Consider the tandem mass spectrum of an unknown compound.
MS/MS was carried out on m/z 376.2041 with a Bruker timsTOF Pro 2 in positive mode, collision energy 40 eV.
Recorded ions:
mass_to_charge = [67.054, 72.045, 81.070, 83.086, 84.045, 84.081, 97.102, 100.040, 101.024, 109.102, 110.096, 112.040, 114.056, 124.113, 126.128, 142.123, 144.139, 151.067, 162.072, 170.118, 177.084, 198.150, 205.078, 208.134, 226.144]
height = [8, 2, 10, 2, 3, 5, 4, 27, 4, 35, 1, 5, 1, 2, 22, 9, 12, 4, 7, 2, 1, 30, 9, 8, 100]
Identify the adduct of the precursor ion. [M+H]+
Loss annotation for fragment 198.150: C9H7FN2O
Formula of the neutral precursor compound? C20H26FN3O3
Index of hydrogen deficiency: 9
In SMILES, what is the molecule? CCC1(CO)CCN(C(=O)CCc2nc(-c3ccc(F)c(C)c3)no2)CC1
What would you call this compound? 1-[4-ethyl-4-(hydroxymethyl)piperidin-1-yl]-3-[3-(4-fluoro-3-methylphenyl)-1,2,4-oxadiazol-5-yl]propan-1-one
